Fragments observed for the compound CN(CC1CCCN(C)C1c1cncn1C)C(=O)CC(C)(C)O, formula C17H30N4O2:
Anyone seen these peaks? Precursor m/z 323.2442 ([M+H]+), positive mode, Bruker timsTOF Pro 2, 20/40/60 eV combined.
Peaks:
BIG PEAKS | 110.097 323.245
MID-SIZE PEAKS | 83.061 94.066 135.093 161.108 180.151 192.151 305.235
SMALL PEAKS | 108.082 149.108 274.192 292.202
